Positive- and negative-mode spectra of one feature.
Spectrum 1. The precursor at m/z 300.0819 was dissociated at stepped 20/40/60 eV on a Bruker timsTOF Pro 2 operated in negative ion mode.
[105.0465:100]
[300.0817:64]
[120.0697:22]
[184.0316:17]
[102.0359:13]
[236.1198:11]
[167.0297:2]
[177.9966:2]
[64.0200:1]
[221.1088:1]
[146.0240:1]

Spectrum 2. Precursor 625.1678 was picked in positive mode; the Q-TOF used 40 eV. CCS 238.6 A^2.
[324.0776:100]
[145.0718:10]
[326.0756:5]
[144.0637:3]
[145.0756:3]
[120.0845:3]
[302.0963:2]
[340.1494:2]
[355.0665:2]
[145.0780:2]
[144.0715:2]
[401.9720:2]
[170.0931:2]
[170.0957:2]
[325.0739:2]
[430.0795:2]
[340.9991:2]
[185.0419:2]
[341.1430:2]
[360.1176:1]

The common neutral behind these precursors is 301.0892 from 300.0819 as [M-H]-, 301.0893 from 625.1678 as [2M+Na]+.
{"formula": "C15H15N3O2S", "fragments": "from the [2M+Na]+ precursor, 324.0776 C15H15N3NaO2S+", "smiles": "Cc1cc(C)nc(NS(=O)(=O)Cc2ccc(C#N)cc2)c1"}
